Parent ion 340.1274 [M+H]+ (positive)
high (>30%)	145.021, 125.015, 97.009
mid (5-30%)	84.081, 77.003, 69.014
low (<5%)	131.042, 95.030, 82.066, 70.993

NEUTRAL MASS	339.1195
FORMULA	C16H16F3N3O2
SMILES	O=C(c1cc(C(F)F)[nH]n1)N1CCCC1COc1ccc(F)cc1
NAME	5-(difluoromethyl)-3-[(2S)-2-[(4-fluorophenoxy)methyl]pyrrolidine-1-carbonyl]-1H-pyrazole
INSTRUMENT	Bruker timsTOF Pro 2
COLLISION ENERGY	60 eV
CCS	178.5
